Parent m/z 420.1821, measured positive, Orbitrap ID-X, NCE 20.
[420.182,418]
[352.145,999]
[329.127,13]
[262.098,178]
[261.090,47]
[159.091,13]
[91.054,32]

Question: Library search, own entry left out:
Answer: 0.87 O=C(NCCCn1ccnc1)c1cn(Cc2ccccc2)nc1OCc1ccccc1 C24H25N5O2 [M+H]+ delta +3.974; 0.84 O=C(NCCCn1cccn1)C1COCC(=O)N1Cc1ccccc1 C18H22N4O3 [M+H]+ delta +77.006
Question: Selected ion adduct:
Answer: [M+H]+
Question: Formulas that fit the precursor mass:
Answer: C15H32ClFN3O5P (-0.9 ppm), C23H22FN5O2 (-2.2 ppm), C20H31F2NO2S2 (-3.8 ppm), C14H25N7O8 (-3.9 ppm); 64 CHNOPSFCl formulas within 5 ppm
Question: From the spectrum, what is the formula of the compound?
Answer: C23H22FN5O2
Question: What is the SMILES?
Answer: O=C(NCCCn1ccnc1)c1nn(-c2ccc(F)cc2)cc1OCc1ccccc1
